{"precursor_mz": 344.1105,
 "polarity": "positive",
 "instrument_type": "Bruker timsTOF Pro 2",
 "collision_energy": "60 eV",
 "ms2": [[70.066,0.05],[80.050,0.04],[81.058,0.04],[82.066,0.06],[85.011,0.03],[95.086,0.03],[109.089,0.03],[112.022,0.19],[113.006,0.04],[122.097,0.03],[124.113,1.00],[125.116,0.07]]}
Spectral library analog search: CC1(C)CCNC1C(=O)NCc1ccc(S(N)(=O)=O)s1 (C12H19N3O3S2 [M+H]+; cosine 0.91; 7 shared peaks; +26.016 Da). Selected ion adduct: [M+H]+. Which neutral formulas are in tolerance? C14H21N3O3S2 (+2.3 ppm), C11H19F6NO2S (-2.5 ppm), C16H20Cl2FN3 (+4.1 ppm), C13H16F2N5O2P (+6.6 ppm), C8H17F4N3O7 (+8.6 ppm); 73 CHNOPSFCl formulas within 10 ppm. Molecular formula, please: C14H21N3O3S2. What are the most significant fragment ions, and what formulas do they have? 124.113 C8H14N+, 112.022 C5H6NS+, 82.066 C5H8N+, 80.050 C5H6N+, 70.066 C4H8N+. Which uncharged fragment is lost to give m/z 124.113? C6H8N2O3S2. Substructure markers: 70.066 = pyrrolinium (proline/pyrrolidine immonium). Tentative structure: C1(C(C(=O)NCc2ccc(S(N)(=O)=O)s2)N2CCCC2)CC1.
